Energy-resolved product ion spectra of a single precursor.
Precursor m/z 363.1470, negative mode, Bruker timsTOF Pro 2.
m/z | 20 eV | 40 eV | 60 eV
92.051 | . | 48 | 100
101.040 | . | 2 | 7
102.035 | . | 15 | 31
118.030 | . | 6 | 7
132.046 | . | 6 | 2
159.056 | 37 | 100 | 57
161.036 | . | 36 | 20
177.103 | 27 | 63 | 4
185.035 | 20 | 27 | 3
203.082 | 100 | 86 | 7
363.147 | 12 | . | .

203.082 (C11H11N2O2-) is most intense at low collision energy but is overtaken by 92.051 (C6H6N-) at high collision energy.
ADDUCT: [M-H]-
FORMULA: C20H20N4O3
SMILES: CCCNC(=O)c1ccccc1NC(=O)Cc1n[nH]c(=O)c2ccccc12
